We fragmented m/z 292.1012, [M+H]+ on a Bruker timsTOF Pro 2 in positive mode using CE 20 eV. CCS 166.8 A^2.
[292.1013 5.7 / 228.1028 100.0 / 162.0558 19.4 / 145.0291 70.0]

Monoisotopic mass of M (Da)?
291.0929
Formula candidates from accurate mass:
C10H20F3NOS2 (+0.3 ppm), C12H18FNO4S (-0.5 ppm), C15H17NO3S (+3.5 ppm), C14H20Cl2FN (-6.0 ppm), C10H18ClN5OS (+6.4 ppm); 33 CHNOPSFCl formulas within 10 ppm
What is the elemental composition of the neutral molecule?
C15H17NO3S
Fragment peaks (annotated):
228.1028 C14H14NO2+, 162.0558 C9H8NO2+, 145.0291 C9H5O2+
Write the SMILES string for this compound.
CS(=O)C1(CNC(=O)c2cc3ccccc3o2)CCC1
